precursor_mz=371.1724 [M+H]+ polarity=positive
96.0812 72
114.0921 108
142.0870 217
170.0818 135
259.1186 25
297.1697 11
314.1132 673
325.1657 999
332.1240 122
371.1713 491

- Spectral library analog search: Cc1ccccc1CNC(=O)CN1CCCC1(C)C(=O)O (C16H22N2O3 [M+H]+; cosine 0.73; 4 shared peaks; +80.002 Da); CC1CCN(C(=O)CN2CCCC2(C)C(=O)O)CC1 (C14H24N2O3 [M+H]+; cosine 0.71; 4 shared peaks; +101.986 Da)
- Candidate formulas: C19H22N4O4 (+2.8 ppm), C14H23ClN8O2 (+5.1 ppm), C19H23ClN6 (-5.8 ppm), C10H21F3N10S (+7.5 ppm); 75 CHNOPSFCl formulas within 10 ppm
- Formula: C19H22N4O4
- Interpreted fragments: 325.1657 C18H21N4O2+; 314.1132 C16H16N3O4+; 142.0870 C7H12NO2+; 114.0921 C6H12NO+; 96.0812 C6H10N+
- Can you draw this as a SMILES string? c1ccc(-c2noc(CN3CCCCC(O)C3=O)n2)cc1C(=O)NCC=C
- Which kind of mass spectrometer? Bruker timsTOF Pro 2
- Which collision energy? 20 eV
- Collision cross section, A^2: 187.2
